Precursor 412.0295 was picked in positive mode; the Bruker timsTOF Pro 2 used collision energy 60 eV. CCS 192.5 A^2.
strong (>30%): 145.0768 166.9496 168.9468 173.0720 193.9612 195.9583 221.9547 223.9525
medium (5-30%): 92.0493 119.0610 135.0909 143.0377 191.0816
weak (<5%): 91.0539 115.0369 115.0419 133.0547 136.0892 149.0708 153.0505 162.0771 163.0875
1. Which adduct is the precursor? [M+H]+
2. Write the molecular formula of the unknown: C19H14BrN3O3
3. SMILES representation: Cc1cccn2c(=O)cc(COC(=O)c3cc4cc(Br)ccc4[nH]3)nc12
